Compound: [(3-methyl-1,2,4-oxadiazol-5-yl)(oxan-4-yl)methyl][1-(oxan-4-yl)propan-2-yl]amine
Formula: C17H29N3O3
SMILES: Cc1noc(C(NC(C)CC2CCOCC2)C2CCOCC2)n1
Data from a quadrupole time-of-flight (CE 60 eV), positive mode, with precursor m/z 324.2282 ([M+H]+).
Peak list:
MZ  rel_int
67.0551  12
77.0392  19
79.0551  39
81.0707  17
83.0861  11
97.0656  100
109.1019  11
114.0918  12
Ion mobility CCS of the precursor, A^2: 177.9
